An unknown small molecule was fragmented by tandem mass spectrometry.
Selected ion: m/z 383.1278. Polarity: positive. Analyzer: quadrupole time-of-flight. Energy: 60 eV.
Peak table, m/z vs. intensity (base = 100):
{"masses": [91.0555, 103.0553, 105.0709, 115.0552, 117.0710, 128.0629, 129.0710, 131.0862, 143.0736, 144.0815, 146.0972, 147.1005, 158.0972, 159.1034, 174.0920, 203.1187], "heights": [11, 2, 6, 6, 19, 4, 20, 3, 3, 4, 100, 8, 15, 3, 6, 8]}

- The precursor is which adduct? [M+H]+
- What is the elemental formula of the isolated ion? C20H20ClN4O2+
- Propose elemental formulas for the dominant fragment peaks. 146.0972 C10H12N+; 129.0710 C10H9+; 117.0710 C9H9+
- Identify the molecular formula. C20H19ClN4O2
- RDBE: 13
- Which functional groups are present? amide; tertiary amine; benzene ring; pyrrolidine; aryl chloride
- Output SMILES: NC(=O)C1(c2ccccc2)CCN(Cc2nnc(-c3cccc(Cl)c3)o2)C1
